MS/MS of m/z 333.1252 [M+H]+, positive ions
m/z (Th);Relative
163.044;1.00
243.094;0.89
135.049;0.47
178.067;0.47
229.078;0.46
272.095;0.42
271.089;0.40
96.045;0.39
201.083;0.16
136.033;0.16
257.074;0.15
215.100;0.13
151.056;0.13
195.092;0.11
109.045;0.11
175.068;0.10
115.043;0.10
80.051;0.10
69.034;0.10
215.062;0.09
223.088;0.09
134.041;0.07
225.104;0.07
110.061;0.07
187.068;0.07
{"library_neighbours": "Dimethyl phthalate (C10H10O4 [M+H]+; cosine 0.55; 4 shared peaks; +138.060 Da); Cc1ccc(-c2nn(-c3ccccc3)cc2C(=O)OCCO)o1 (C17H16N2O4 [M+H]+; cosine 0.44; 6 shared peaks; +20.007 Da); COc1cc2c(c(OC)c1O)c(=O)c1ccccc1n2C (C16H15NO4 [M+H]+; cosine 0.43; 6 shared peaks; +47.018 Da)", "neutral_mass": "332.1172", "formula": "C17H17FN2O4", "diagnostic_ions": "109.045 = fluorobenzyl", "name": "3-{2-[2-(3-fluoro-4-methoxyphenyl)ethenyl]-4-methyl-6-oxo-1,6-dihydropyrimidin-5-yl}propanoic acid", "smiles": "COc1ccc(C=Cc2nc(C)c(CCC(=O)O)c(=O)[nH]2)cc1F", "instrument": "Bruker timsTOF Pro 2", "collision_energy": "60 eV", "ccs": "183.8"}
